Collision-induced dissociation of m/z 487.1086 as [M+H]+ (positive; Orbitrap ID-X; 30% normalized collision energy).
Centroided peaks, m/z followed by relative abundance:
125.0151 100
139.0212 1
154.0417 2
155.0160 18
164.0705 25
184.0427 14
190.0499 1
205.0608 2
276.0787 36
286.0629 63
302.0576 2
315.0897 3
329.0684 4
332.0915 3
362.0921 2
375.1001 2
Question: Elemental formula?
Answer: C24H23ClN2O5S
Question: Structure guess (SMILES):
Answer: S(=O)(=O)(c1ccc(C)cc1)N(CC(=O)Nc1ccc2c(c1)OCCO2)Cc1ccc(Cl)cc1
